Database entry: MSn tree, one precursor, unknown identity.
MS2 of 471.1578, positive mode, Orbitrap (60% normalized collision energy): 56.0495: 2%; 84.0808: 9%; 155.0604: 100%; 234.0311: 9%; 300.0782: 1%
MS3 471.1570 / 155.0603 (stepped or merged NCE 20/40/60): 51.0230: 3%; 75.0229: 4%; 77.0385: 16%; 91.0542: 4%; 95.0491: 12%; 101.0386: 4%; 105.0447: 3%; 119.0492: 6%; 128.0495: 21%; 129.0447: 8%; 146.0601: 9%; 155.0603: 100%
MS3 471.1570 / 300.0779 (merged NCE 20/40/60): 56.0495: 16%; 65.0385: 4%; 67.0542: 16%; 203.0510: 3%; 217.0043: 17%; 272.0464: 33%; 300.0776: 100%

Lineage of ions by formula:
C23H22F3N6S+, minus C13H15F3N4S gives C10H7N2+
C23H22F3N6S+, minus C10H9N3 gives C13H13F3N3S+
Determine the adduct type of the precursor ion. [M+H]+. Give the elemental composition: C23H21F3N6S. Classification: Organoheterocyclic compounds > Thienopyrimidines. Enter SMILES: N#Cc1cc2cc(CN3CCC(Nc4ncnc5sc(CC(F)(F)F)cc45)CC3)ccc2[nH]1.
